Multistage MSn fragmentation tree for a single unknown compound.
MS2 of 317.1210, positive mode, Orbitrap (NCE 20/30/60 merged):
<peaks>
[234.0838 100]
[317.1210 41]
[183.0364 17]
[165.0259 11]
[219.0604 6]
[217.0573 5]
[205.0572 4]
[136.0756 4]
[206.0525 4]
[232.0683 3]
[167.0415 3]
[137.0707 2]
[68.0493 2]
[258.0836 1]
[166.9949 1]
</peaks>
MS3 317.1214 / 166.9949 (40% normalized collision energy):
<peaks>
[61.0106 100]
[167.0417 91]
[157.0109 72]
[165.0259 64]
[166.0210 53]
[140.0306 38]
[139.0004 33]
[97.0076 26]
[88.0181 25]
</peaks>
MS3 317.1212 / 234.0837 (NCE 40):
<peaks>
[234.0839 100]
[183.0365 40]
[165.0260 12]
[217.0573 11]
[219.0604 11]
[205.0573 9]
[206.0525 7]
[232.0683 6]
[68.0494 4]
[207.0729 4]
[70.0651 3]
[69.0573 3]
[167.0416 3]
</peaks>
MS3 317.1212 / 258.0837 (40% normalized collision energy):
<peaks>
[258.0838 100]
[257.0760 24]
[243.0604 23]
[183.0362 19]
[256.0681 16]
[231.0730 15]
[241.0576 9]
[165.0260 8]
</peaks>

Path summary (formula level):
C16H15F2N4O+, minus C4H5NO gives C12H10F2N3+
Precursor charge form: [M+H]+. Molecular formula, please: C16H14F2N4O. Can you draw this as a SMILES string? Cc1cc(C2CCCN2c2cnc3cc(F)c(F)cc3n2)no1.
